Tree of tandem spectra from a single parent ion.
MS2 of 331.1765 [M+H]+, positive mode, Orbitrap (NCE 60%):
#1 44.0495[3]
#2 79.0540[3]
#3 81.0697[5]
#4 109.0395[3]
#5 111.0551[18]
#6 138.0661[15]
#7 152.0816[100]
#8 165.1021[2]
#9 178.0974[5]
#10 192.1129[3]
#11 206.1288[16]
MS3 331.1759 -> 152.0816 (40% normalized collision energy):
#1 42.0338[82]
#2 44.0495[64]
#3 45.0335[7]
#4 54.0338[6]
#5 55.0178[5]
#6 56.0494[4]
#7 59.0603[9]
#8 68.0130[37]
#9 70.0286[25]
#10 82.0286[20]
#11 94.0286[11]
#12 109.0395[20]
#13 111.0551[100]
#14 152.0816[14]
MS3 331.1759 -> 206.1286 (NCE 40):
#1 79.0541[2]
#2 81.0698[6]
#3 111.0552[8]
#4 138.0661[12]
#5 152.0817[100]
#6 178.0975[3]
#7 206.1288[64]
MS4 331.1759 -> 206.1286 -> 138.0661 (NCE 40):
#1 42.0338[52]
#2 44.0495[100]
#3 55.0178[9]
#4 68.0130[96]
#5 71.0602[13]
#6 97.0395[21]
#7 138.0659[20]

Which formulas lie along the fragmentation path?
C17H23N4O3+ -(C10H13NO2)-> C7H10N3O+
C17H23N4O3+ -(C6H7NO2)-> C11H16N3O+ -(C5H8)-> C6H8N3O+
1. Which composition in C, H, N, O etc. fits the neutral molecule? C17H22N4O3
2. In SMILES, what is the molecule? c1(OC)cc(N2CCCC(COc3cccc(OC)n3)C2)ncn1
3. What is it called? 4-methoxy-6-(3-{[(6-methoxypyridin-2-yl)oxy]methyl}piperidin-1-yl)pyrimidine
